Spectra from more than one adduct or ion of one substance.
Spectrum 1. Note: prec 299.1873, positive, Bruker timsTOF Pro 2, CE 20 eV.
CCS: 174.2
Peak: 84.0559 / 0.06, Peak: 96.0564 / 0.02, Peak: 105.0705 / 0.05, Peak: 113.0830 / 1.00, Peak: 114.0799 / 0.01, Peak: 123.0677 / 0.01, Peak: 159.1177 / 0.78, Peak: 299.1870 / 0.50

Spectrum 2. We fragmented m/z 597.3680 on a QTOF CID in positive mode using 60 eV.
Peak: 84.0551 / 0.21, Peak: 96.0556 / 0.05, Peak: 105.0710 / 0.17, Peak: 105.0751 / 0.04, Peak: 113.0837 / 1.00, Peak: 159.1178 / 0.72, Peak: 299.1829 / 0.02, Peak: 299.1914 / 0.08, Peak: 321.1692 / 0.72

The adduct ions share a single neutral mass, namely 298.1800 from 299.1873 as [M+H]+; 298.1804 from 597.3680 as [2M+H]+.
Question: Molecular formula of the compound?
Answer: C17H22N4O
Question: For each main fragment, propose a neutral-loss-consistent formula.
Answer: from the [M+H]+ precursor, 159.1177 C12H15+; 113.0830 C4H9N4+; 105.0705 C8H9+; 84.0559 C3H6N3+
Question: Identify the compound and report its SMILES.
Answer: Cc1cccc(C2(C(=O)NCc3nncn3C)CCCC2)c1
Question: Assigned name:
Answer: N-[(4-methyl-4H-1,2,4-triazol-3-yl)methyl]-1-(3-methylphenyl)cyclopentane-1-carboxamide
